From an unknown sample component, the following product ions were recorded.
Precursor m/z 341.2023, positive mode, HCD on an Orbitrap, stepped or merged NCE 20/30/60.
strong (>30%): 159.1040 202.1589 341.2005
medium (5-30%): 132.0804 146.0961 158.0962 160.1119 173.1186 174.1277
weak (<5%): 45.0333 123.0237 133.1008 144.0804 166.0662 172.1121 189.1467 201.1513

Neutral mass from [M+H]+: 341.2023 - 1.0073 = 340.1950 Da.
Accurate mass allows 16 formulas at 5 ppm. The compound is C21H25FN2O (-0.2 ppm, 10 rings plus double bonds).
Here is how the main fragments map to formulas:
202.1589 C14H20N+, loss of C7H6FNO
160.1119 C11H14N+, loss of C10H12FNO
159.1040 C11H13N+, loss of C10H13FNO
146.0961 C10H12N+, loss of C11H14FNO
132.0804 C9H10N+, loss of C12H16FNO
Observed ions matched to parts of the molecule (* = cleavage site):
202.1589 *CCc1ccc2c(c1)CCCN2CCC
132.0804 *c1ccc2c(c1)CCCN2*
Record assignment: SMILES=CCCN1CCCc2cc(CCNC(=O)c3ccccc3F)ccc21; formula=C21H25FN2O
